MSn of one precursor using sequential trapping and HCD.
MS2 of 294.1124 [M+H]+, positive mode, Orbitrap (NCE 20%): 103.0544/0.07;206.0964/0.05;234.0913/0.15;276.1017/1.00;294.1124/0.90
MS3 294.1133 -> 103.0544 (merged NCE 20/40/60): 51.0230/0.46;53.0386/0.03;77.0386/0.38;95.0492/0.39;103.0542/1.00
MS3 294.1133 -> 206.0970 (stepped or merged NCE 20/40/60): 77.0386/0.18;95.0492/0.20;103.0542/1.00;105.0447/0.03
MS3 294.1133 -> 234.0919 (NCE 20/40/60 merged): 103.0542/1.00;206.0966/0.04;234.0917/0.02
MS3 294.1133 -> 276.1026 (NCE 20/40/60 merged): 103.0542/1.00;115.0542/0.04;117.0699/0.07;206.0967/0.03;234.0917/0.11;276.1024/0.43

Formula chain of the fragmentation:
C18H16NO3+ -(C3H4O3)-> C15H12N+
C18H16NO3+ -(C2H4O2)-> C16H12NO+
C18H16NO3+ -(H2O)-> C18H14NO2+
formula	C18H15NO3
name	oxaprozin
smiles	O=C(O)CCc1nc(-c2ccccc2)c(-c2ccccc2)o1
